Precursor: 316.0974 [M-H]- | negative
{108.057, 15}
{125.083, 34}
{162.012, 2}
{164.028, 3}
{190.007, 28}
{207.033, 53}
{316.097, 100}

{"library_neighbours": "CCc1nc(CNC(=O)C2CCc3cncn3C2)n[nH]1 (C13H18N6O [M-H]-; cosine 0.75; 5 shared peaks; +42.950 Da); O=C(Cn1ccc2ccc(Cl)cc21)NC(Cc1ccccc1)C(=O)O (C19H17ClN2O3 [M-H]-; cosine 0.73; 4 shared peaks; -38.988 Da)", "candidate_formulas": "C15H16ClN5O (+1.1 ppm), C11H22F2NO3PS (+6.5 ppm), C14H17F2NO5 (-8.8 ppm), C21H13F2N (+9.7 ppm); 56 CHNOPSFCl formulas within 10 ppm", "formula": "C15H16ClN5O", "smiles": "CC(C)(NC(=O)Cc1c[nH]c2cc(Cl)ccc12)c1nnc[nH]1", "name": "2-(6-chloro-1H-indol-3-yl)-N-[2-(4H-1,2,4-triazol-3-yl)propan-2-yl]acetamide", "instrument": "Bruker timsTOF Pro 2", "collision_energy": "20 eV", "ccs": "172.0"}
